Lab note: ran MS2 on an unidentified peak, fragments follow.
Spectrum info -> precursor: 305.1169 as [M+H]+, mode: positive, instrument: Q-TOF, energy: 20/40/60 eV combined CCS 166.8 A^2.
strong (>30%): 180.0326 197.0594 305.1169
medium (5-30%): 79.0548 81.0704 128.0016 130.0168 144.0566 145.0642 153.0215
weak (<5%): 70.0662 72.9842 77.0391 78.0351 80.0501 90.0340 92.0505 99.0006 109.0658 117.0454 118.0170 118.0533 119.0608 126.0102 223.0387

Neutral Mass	304.1091
Precursor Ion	C15H18ClN4O+
Fragments	197.0594 C8H10ClN4+, 180.0326 C8H7ClN3+, 117.0454 C7H5N2+, 90.0340 C6H4N+, 81.0704 C6H9+, 80.0501 C5H6N+, 79.0548 C6H7+, 70.0662 C4H8N+
Formula	C15H17ClN4O
Rdbe	9
Groups	amide; pyrazole; pyrimidine; aryl chloride
Smiles	C1C=CCC(C(=O)NCCc2cnc3c(Cl)cnn3c2)C1
